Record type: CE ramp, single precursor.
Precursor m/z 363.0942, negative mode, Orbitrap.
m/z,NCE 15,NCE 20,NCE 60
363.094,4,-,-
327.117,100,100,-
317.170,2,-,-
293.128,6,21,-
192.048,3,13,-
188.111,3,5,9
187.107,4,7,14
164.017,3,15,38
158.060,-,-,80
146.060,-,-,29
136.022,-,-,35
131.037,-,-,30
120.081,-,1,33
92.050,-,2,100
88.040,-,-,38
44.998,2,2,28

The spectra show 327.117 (C18H19N2O2S-) as the strongest signal at low energy, with 92.050 (C6H6N-) taking its place at high energy.
adduct	[M+Cl]-
fragments	327.117 C18H19N2O2S-; 192.048 C10H10NOS-; 164.017 C8H6NOS-; 146.060 C9H8NO-; 136.022 C7H6NS-; 120.081 C8H10N-; 92.050 C6H6N-
formula	C18H20N2O2S
smiles	Cc1ccc(NC(=O)CSCC(=O)Nc2ccccc2)c(C)c1
